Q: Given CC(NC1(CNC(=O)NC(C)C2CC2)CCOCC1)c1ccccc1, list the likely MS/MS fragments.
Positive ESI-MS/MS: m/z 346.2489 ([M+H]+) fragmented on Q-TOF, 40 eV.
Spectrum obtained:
67.0549 (37, C5H7+), 69.0702 (70, C5H9+), 77.0387 (74, C6H5+), 79.0544 (84, C6H7+), 84.0810 (133, C5H10N+), 86.0968 (136, C5H12N+), 96.0813 (119, C6H10N+), 97.0655 (658, C6H9O+), 103.0547 (54, C8H7+), 105.0706 (999, C8H9+), 114.0922 (473, C6H12NO+), 127.0874 (75, C6H11N2O+), 131.1189 (106, C6H15N2O+), 157.0977 (103, C7H13N2O2+), 225.1600 (84, C12H21N2O2+)
CCS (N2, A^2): 188.8
